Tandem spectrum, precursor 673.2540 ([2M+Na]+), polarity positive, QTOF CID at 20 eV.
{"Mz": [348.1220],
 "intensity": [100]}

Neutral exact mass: 325.1314. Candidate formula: C19H19NO4. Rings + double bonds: 11.
